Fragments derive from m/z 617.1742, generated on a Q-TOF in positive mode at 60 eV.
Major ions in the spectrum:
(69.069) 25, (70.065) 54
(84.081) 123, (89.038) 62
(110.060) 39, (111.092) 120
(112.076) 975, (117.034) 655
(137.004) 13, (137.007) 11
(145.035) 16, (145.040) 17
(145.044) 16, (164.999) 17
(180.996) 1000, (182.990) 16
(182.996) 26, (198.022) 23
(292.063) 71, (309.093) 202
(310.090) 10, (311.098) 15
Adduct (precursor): [2M+H]+. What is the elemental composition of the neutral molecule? C14H16N2O4S. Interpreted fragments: 180.996 C8H5O3S+; 117.034 C8H5O+; 112.076 C6H10NO+. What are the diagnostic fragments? 84.081 = tetrahydropyridinium (piperidine type). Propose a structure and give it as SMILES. CC1NC(=O)CCC1NS(=O)(=O)c1cccc2ccoc12.
